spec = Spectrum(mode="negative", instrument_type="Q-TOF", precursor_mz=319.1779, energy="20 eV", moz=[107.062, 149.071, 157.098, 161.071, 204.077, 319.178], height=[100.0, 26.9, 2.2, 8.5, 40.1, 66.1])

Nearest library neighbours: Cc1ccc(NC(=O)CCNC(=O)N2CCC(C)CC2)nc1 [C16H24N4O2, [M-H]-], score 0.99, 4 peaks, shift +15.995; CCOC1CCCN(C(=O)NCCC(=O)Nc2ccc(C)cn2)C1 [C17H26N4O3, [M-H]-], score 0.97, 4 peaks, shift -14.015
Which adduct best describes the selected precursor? [M-H]-
Monoisotopic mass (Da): 320.1848
Formula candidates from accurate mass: C16H24N4O3 (+1.0 ppm), C9H21FN10O2 (+5.9 ppm), C14H21FN8 (-6.7 ppm), C16H29FO3S (+9.5 ppm); 19 CHNOPSFCl formulas within 10 ppm
Empirical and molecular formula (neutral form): C16H24N4O3
Key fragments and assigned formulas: 204.077 C10H10N3O2-; 161.071 C9H9N2O-; 149.071 C8H9N2O-; 107.062 C6H7N2-
Determine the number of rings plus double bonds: 7
Suggested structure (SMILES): C(CC(=O)Nc1ccc(C)cn1)NC(=O)N1CC(C)OC(C)C1
